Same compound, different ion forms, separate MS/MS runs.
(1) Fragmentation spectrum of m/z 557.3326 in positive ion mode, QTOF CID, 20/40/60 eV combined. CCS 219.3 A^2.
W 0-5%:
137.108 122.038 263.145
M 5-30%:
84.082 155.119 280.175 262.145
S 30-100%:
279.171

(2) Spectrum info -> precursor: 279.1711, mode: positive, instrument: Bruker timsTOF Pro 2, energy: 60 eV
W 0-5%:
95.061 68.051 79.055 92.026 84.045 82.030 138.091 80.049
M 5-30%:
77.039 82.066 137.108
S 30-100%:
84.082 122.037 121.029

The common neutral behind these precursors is 278.1627 from 557.3326 as [2M+H]+; 278.1638 from 279.1711 as [M+H]+.
formula: C15H22N2O3
fragments: from the [2M+H]+ precursor, 279.171 C15H23N2O3+; 262.145 C15H20NO3+; 155.119 C8H15N2O+; 84.082 C5H10N+
smiles: COc1ccccc1OCCC(=O)N1CCCC(N)C1
